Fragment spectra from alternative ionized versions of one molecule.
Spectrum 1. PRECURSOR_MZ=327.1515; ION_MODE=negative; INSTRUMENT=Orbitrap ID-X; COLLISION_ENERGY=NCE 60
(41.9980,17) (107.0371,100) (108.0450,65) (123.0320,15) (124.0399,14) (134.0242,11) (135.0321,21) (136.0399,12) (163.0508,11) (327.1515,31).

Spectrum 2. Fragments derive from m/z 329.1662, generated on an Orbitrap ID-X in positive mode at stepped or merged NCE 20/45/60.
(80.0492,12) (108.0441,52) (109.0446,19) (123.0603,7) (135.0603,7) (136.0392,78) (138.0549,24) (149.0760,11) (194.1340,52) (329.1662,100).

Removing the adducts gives 328.1588 from 327.1515 as [M-H]-, 328.1589 from 329.1662 as [M+H]+.
{"formula": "C19H21FN2O2", "fragments": "from the [M+H]+ precursor, 194.1340 C12H17FN+, 138.0549 C7H8NO2+, 136.0392 C7H6NO2+, 109.0446 C7H6F+, 108.0441 C6H6NO+", "smiles": "Cc1cc(=O)[nH]cc1C(=O)N1CCCC(c2ccc(F)cc2)CC1"}
